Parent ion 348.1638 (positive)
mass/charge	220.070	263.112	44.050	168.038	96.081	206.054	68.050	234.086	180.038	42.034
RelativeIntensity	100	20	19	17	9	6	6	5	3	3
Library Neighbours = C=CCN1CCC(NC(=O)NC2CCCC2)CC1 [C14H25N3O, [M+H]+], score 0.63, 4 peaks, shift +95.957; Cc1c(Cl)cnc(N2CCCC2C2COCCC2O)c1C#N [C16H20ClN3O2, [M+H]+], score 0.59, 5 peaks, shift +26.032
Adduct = [M+H]+
Neutral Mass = 347.1569
Formula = C14H20F3N5O2
Precursor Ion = C14H21F3N5O2+
Smiles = Cn1c(C(F)(F)F)nn(C2CCN(CC(=O)NC3CC3)CC2)c1=O
Instrument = Orbitrap ID-X
Collision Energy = NCE 60
